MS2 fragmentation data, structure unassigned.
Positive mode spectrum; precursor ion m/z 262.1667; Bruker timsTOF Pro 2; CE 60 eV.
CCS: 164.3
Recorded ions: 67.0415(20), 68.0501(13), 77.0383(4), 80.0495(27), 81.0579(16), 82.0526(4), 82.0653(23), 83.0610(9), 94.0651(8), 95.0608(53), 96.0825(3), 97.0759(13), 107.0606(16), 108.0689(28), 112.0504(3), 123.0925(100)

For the [M+H]+ case the neutral comes to 262.1667 - 1.0073 = 261.1594 Da.
Candidates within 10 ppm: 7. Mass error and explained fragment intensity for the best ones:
C13H19N5O +1.8 ppm, 100%
C10H20FN5O2 -2.6 ppm, 94%
C11H24N3O2P -4.6 ppm, 94%
Looks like C13H19N5O is the answer: fragments fit, +1.8 ppm, RDBE 7.
Reading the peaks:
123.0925 C7H11N2+, loss of C6H9N3O
108.0689 C6H8N2+, loss of C7H12N3O
107.0606 C6H7N2+, loss of C7H13N3O
97.0759 C5H9N2+, loss of C8H11N3O
95.0608 C5H7N2+, loss of C8H13N3O
94.0651 C6H8N+, loss of C7H12N4O
83.0610 C4H7N2+, loss of C9H13N3O
82.0526 C4H6N2+, loss of C9H14N3O
80.0495 C5H6N+, loss of C8H14N4O
The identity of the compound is CCOc1cc(NCc2cn(C)nc2CC)ncn1, formula C13H19N5O.
